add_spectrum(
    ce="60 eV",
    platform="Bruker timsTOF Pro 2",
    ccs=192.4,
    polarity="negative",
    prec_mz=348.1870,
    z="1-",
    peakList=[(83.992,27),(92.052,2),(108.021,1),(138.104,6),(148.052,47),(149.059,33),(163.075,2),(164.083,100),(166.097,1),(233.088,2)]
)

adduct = [M-H]-
neutral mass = 349.1936
formula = C17H27N5OS
rdbe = 7
groups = urea, pyrazole, thiazole
smiles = CN(Cc1nccs1)C(=O)Nc1cc(C(C)(C)C)nn1C(C)(C)C
